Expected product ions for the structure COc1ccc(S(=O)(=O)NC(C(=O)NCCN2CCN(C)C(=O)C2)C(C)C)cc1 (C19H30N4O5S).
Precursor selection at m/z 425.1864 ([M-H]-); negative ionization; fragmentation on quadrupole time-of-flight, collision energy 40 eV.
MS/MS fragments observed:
mz <- c(171.0122, 425.1889, 186.0235, 226.0550, 240.0708, 155.9890, 107.0514, 367.1075, 108.0223)
intensity <- c(100, 48, 30, 20, 8, 7, 4, 3, 2)
Ion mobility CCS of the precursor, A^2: 203.8
